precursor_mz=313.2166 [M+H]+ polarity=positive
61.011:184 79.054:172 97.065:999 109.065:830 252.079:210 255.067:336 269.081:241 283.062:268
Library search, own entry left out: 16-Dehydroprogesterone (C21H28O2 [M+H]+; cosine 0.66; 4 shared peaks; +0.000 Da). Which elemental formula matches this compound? C21H28O2. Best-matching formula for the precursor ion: C21H29O2+. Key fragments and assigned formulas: 109.065 C7H9O+, 97.065 C6H9O+, 79.054 C6H7+. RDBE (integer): 8. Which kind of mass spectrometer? Orbitrap ID-X. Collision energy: 60% (normalized).
